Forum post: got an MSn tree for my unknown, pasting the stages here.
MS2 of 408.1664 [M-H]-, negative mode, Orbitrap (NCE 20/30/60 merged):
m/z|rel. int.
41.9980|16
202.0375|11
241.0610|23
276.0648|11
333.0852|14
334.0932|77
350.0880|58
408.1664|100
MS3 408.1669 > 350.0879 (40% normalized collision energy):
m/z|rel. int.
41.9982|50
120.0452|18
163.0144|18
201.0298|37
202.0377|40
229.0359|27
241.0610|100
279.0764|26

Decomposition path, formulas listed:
C21H22N5O4- -(C4H10)-> C17H12N5O4-
Q: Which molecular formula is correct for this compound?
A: C21H23N5O4
Q: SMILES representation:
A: Cc1n[nH]c(=O)nc1Nc1cc(OCC)c(NC(=O)c2ccccc2)cc1OCC
